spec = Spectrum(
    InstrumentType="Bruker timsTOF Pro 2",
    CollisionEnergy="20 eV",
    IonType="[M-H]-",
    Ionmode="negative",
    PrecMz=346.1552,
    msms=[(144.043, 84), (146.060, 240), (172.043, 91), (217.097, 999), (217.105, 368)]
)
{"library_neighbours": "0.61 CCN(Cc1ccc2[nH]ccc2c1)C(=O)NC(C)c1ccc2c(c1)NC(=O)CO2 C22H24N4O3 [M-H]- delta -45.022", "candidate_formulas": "C11H27F2N5OS2 (-0.1 ppm), C21H21N3O2 (-2.6 ppm), C15H26ClN3O4 (+3.7 ppm), C15H27Cl2N5 (-5.4 ppm), C9H27ClN7O3P (+6.7 ppm); 49 CHNOPSFCl formulas within 10 ppm", "formula": "C21H21N3O2", "groups": "amide; lactam; benzene ring; indole", "smiles": "CCN(Cc1c[nH]c2ccccc12)C(=O)CC1C(=O)Nc2ccccc21", "name": "N-ethyl-N-[(1H-indol-3-yl)methyl]-2-(2-oxo-2,3-dihydro-1H-indol-3-yl)acetamide"}
